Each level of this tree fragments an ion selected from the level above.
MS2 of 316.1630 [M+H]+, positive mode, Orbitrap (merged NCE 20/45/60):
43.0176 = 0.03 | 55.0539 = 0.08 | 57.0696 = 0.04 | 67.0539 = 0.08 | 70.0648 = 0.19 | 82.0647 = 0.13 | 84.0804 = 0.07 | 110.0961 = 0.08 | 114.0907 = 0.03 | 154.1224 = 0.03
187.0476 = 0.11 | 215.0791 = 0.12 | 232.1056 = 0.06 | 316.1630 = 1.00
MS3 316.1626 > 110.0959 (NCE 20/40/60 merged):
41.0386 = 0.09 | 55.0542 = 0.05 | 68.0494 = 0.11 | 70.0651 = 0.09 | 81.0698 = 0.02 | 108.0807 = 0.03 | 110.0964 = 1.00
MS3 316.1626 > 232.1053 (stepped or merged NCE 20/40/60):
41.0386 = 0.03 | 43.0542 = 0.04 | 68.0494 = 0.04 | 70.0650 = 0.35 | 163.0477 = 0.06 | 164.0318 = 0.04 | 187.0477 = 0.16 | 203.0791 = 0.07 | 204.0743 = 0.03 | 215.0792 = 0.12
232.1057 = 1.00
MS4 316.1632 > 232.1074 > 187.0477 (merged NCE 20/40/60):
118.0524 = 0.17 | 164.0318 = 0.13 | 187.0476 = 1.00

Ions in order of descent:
C15H21F3N3O+ -(C8H9F3N2O)-> C7H12N+
C15H21F3N3O+ -(C5H8O)-> C10H13F3N3+
{"formula": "C15H20F3N3O", "smiles": "FC(F)(F)c1ccnc(NC2CCN(C3CCOCC3)C2)c1", "name": "N-[1-(oxan-4-yl)pyrrolidin-3-yl]-4-(trifluoromethyl)pyridin-2-amine"}
